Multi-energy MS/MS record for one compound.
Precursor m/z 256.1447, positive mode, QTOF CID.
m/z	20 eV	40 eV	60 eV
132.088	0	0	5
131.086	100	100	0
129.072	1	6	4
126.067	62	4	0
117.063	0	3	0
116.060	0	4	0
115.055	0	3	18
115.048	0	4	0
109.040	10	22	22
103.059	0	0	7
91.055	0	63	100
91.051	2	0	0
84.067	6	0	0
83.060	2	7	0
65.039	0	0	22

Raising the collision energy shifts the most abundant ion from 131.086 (C10H11+) to 91.055 (C7H7+).
Identify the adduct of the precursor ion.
[M+H]+
Main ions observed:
131.086 C10H11+; 126.067 C5H8N3O+; 115.055 C9H7+; 109.040 C5H5N2O+; 91.055 C7H7+
What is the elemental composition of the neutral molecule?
C15H17N3O
Elucidated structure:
Cn1cc(C(=O)NC2CCCc3ccccc32)cn1
